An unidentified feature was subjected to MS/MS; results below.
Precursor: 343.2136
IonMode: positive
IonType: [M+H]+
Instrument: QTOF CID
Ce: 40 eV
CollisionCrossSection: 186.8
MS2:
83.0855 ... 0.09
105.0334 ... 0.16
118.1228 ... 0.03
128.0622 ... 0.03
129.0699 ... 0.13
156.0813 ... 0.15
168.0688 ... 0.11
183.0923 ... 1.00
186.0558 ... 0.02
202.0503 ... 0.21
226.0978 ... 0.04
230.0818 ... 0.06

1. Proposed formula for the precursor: C19H27N4O2+
2. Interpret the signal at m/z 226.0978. C13H12N3O+
3. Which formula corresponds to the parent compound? C19H26N4O2
4. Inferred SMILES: CCCC(C)(CO)NC(=O)NC(C)c1ccc(-c2cncnc2)cc1
